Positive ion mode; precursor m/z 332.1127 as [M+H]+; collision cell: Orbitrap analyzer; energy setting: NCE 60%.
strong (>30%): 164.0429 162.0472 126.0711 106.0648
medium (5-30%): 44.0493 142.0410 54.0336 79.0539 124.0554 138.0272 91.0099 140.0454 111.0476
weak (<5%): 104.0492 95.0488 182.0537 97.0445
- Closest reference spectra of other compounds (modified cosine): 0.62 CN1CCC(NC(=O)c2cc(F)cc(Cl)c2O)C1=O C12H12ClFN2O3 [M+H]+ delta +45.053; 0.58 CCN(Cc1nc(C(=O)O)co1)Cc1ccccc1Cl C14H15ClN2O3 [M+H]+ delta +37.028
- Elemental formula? C13H13F4N5O
- Peak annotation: 164.0429 C5H5F3N3+, 138.0272 C3H3F3N3+, 126.0711 C7H9FN+, 124.0554 C7H7FN+, 106.0648 C7H8N+, 104.0492 C7H6N+, 54.0336 C3H4N+, 44.0493 C2H6N+
- Structure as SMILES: Cc1cccc(NC(=O)NC(C)c2nc(C(F)(F)F)n[nH]2)c1F
